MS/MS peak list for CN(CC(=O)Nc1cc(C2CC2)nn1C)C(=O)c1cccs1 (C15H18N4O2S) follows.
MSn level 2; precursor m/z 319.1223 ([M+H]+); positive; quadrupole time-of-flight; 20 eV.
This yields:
- 110.9903 (rel. int. 12) = C5H3OS+
- 138.1032 (rel. int. 100) = C7H12N3+
- 154.0328 (rel. int. 22) = C7H8NOS+
- 182.0277 (rel. int. 70) = C8H8NO2S+
- 184.0237 (rel. int. 4)
- 248.0857 (rel. int. 5)
- 319.1228 (rel. int. 19) = C15H19N4O2S+
CCS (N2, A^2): 176.7
